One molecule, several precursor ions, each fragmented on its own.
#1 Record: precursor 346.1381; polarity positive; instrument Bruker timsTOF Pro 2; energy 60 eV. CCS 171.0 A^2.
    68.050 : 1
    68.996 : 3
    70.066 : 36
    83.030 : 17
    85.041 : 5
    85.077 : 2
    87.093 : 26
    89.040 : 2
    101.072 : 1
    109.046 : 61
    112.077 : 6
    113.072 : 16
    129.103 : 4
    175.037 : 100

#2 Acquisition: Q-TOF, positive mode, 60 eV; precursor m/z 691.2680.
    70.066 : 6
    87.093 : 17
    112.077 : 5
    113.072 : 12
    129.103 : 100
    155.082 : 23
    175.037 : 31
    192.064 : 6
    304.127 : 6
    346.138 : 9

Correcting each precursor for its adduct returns 345.1308 from 346.1381 as [M+H]+; 345.1304 from 691.2680 as [2M+H]+.
Q: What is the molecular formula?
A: C15H18F3N3O3
Q: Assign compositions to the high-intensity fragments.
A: from the [M+H]+ precursor, 175.037 C8H6F3O+, 113.072 C5H9N2O+, 112.077 C6H10NO+, 87.093 C4H11N2+, 70.066 C4H8N+
Q: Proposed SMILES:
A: CC(=O)N1CCC(NC(=O)NCc2cccc(OC(F)(F)F)c2)C1
